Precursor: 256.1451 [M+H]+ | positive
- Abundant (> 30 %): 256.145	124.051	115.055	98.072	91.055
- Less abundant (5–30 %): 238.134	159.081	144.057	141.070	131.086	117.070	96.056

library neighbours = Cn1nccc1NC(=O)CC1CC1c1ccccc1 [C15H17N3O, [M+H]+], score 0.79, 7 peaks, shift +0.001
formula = C15H17N3O
precursor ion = C15H18N3O+
fragments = 238.134 C15H16N3+; 124.051 C5H6N3O+; 115.055 C9H7+; 98.072 C4H8N3+; 91.055 C7H7+
groups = amide, benzene ring, pyrazole
smiles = Cc1cc(NC(=O)CC2CC2c2ccccc2)[nH]n1
instrument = Bruker timsTOF Pro 2
collision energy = stepped 20/40/60 eV
ccs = 161.6
